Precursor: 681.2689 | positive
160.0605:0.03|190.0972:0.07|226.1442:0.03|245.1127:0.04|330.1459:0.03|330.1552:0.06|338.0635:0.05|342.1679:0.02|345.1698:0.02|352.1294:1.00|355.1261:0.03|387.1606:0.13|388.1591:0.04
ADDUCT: [2M+Na]+
FORMULA: C14H23N3O4S
SMILES: Cc1nc(C2CCCN(C(=O)C(C)S(=O)(=O)C(C)C)C2)no1
INSTRUMENT: Bruker timsTOF Pro 2
COLLISION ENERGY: 20/40/60 eV combined
CCS: 240.5
